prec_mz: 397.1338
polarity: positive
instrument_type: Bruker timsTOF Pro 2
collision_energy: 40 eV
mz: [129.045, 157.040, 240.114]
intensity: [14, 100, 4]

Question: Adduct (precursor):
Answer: [M+H]+
Question: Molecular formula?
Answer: C20H20N4O3S
Question: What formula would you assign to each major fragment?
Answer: 240.114 C14H14N3O+; 157.040 C9H5N2O+; 129.045 C8H5N2+
Question: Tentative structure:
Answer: O=C(c1ccc2nccnc2c1)N1CCC(NS(=O)(=O)c2ccccc2)CC1
